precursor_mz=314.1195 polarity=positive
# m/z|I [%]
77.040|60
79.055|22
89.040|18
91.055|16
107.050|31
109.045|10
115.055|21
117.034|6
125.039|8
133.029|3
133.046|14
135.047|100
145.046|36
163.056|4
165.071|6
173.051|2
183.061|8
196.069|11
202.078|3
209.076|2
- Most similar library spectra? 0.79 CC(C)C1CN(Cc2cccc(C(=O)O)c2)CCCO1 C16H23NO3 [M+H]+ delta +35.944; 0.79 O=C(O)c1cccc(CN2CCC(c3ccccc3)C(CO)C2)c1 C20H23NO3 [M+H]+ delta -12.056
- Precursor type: [M+H]+
- What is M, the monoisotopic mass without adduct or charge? 313.1114
- From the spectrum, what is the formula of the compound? C18H16FNO3
- Key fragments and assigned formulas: 145.046 C10H6F+; 133.046 C9H6F+; 109.045 C7H6F+
- Diagnostic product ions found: 109.045 = fluorobenzyl
- Molecular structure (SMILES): O=C(O)c1cccc(CNC(=O)C2CC2c2ccc(F)cc2)c1
- Library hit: 3-({[2-(4-fluorophenyl)cyclopropyl]formamido}methyl)benzoic acid
- Instrument: Bruker timsTOF Pro 2
- Which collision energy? 60 eV
- Collision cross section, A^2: 179.8
